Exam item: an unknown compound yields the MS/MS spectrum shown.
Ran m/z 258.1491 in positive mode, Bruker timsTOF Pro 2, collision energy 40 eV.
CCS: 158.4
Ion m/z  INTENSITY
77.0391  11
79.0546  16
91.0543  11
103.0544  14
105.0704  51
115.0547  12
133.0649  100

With [M+H-NH3]+ as the ion type, we get M = 258.1491 + 16.0193 = 274.1684.
A 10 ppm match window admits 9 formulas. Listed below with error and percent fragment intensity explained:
C16H22N2O2 +0.9 ppm, 100%
C9H22N8S -1.6 ppm, 94%
C9H19FN8O +6.5 ppm, 94%
The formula C16H22N2O2 best accounts for the observed fragments, at +0.9 ppm and RDBE 7.
Annotated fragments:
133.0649 C9H9O+, loss of C7H11NO
115.0547 C9H7+, loss of C7H13NO2
105.0704 C8H9+, loss of C8H11NO2
103.0544 C8H7+, loss of C8H13NO2
79.0546 C6H7+, loss of C10H13NO2
Suggested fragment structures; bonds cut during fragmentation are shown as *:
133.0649 *C(=O)c1ccccc1CC
105.0704 *c1ccccc1CC
103.0544 *c1ccccc1CC
The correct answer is N-(1-carbamoylcyclohexyl)-2-ethylbenzamide, C16H22N2O2, SMILES CCc1ccccc1C(=O)NC1(C(N)=O)CCCCC1.
